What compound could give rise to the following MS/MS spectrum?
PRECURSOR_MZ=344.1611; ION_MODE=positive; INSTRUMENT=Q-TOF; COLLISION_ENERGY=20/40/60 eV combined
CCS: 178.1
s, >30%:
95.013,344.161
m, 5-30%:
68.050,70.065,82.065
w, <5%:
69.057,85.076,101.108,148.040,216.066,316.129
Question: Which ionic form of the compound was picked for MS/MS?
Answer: [M+H]+
Question: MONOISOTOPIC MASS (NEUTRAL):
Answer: 343.1532
Question: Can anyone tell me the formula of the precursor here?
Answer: C18H22N3O4+
Question: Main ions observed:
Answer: 95.013 C5H3O2+, 82.065 C5H8N+, 70.065 C4H8N+
Question: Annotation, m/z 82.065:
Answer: C5H8N+
Question: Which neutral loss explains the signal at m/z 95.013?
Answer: C13H19N3O2
Question: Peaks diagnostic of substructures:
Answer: 70.065 = pyrrolinium (proline/pyrrolidine immonium)
Question: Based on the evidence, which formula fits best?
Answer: C18H21N3O4
Question: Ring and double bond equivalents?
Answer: 10
Question: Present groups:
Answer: amide, secondary amine, benzene ring, pyrrolidine, furan
Question: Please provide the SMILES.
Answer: CN(C(=O)COc1cccc(NC(=O)c2ccco2)c1)C1CCNC1
